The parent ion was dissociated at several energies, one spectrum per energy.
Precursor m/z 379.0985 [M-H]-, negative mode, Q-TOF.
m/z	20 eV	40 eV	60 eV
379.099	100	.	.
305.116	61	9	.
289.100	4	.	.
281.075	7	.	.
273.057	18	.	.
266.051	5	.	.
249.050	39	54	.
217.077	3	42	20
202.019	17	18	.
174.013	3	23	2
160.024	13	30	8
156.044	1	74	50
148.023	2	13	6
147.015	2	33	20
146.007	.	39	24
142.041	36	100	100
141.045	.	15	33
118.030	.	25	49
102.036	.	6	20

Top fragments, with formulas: 273.057 C11H9N6OS-; 202.019 C8H4N5S-; 160.024 C9H6NS-; 148.023 C8H6NS-; 147.015 C8H5NS-; 146.007 C8H4NS-; 118.030 C7H4NO-; 102.036 C7H4N-
Which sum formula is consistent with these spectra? C18H16N6O2S
Which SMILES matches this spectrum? COc1ccccc1CNC(=O)CSc1nc2ccccc2c2nnnn12
